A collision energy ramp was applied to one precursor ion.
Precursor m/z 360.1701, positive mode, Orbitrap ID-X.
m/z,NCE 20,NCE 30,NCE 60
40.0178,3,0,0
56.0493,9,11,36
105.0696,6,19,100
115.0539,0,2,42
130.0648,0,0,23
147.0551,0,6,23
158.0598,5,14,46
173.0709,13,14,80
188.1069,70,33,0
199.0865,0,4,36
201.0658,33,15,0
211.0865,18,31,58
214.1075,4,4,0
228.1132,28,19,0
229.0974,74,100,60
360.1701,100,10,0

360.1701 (C22H22N3O2+) is most intense at low collision energy but is overtaken by 105.0696 (C8H9+) at high collision energy.
{"adduct": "[M+H]+", "fragments": "228.1132 C13H14N3O+; 211.0865 C13H11N2O+; 199.0865 C12H11N2O+; 188.1069 C12H14NO+; 173.0709 C10H9N2O+; 158.0598 C10H8NO+; 130.0648 C9H8N+; 115.0539 C9H7+", "formula": "C22H21N3O2", "smiles": "Cc1ccccc1CC(=O)N1CC(n2nc(-c3ccccc3)ccc2=O)C1"}
